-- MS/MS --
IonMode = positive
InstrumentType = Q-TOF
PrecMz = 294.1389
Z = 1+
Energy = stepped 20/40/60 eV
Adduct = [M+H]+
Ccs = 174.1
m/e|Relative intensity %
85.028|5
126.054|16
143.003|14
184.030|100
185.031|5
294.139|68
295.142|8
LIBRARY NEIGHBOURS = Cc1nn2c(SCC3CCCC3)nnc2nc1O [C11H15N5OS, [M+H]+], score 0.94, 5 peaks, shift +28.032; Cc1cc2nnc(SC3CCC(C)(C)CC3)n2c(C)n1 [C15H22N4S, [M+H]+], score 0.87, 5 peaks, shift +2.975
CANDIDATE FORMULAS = C13H25ClNO2P (+1.6 ppm), C13H19N5OS (+2.0 ppm), C8H14F3N9 (-2.7 ppm), C15H20ClN3O (+7.3 ppm); 22 CHNOPSFCl formulas within 10 ppm
FORMULA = C13H19N5OS
PRECURSOR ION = C13H20N5OS+
FRAGMENTS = 184.030 C5H6N5OS+
SMILES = c1(C)nn2c(SCC3CCCCCC3)nnc2nc1O
